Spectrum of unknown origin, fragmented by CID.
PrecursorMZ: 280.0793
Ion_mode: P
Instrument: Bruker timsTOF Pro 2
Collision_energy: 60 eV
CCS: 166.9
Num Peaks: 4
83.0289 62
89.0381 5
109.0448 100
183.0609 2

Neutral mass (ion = [M+H]+): 280.0793 - 1.0073 = 279.0720 Da.
Formula: C14H14FNO2S, -3.2 ppm, RDBE 8 (one of 33 candidates at 10 ppm).
Assign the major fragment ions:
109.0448 C7H6F+, loss of C7H9NO2S; fluorobenzyl
89.0381 C7H5+, loss of C7H10FNO2S
Fragmentation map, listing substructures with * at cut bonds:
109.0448 *Cc1cccc(F)c1
89.0381 *Cc1cccc(*)c1
The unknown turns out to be N-[(3-fluorophenyl)methyl]-3-methanesulfonylaniline; its formula is C14H14FNO2S and its SMILES is CS(=O)(=O)c1cccc(NCc2cccc(F)c2)c1.
